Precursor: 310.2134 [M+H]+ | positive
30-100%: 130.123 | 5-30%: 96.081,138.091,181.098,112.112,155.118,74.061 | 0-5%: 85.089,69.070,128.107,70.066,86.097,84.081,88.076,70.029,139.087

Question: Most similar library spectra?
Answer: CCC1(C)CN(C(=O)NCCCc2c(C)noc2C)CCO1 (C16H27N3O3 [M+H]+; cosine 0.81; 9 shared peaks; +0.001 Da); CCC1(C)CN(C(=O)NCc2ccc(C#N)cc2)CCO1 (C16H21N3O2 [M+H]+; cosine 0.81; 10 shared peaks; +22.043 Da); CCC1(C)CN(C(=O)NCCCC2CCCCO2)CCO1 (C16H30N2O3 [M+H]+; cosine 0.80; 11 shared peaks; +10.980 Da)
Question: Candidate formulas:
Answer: C9H27N9OS (+0.6 ppm), C16H27N3O3 (+2.9 ppm), C9H24FN9O2 (+7.8 ppm); 14 CHNOPSFCl formulas within 10 ppm
Question: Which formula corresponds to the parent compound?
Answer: C16H27N3O3
Question: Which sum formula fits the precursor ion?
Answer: C16H28N3O3+
Question: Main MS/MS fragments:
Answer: 181.098 C9H13N2O2+; 138.091 C8H12NO+; 130.123 C7H16NO+; 112.112 C7H14N+; 96.081 C6H10N+
Question: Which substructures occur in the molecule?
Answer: urea, morpholine
Question: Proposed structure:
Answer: CCC1(C)CN(C(=O)NCC(C)c2c(C)noc2C)CCO1
Question: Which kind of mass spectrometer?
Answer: Bruker timsTOF Pro 2
Question: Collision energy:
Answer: 40 eV
Question: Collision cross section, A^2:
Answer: 173.4
